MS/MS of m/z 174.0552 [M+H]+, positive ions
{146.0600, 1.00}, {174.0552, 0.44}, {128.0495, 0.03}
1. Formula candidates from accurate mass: C10H7NO2 (+1.4 ppm), C5H10F3NS (-3.9 ppm)
2. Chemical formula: C10H7NO2
3. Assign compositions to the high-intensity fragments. 146.0600 C9H8NO+
4. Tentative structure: c12ccccc1ccnc2C(=O)O
5. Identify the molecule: Isoquinoline-1-carboxylic acid
6. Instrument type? Orbitrap ID-X
7. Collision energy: NCE 20%
